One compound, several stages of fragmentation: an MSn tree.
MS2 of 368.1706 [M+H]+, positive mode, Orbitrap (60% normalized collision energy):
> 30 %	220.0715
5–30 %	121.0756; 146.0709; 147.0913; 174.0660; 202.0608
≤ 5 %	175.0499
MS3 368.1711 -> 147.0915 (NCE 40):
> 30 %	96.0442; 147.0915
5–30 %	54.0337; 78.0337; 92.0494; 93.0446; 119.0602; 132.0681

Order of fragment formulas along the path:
C19H22N5O3+ -(C10H11N3O3)-> C9H11N2+
{"formula": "C19H21N5O3", "smiles": "CCOC(=O)c1c(C)oc2ncnc(N3CCN(c4ccccn4)CC3)c12", "name": "ETHYL 6-METHYL-4-[4-(PYRIDIN-2-YL)PIPERAZIN-1-YL]FURO[2,3-D]PYRIMIDINE-5-CARBOXYLATE"}
